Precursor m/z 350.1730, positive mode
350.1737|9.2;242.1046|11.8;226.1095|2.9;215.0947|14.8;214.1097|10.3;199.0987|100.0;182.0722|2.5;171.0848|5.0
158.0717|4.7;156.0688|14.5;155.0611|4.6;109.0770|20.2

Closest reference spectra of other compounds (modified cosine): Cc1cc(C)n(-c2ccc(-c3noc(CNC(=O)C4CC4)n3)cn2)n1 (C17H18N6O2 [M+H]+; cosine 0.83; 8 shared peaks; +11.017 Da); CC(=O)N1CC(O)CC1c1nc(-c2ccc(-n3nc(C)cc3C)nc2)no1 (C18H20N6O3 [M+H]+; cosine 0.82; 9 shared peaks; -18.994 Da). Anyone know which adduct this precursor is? [M+H]+. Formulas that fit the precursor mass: C18H19N7O (+1.8 ppm), C14H24FN3O6 (+2.3 ppm), C17H24ClN5O (-3.5 ppm), C22H23NO3 (-5.9 ppm); 49 CHNOPSFCl formulas within 10 ppm. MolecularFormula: C18H19N7O. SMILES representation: Cc1cc(C)n(Cc2nc(-c3ccc(-n4nc(C)cc4C)nc3)no2)n1. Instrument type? Bruker timsTOF Pro 2. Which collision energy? 40 eV. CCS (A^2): 194.8.
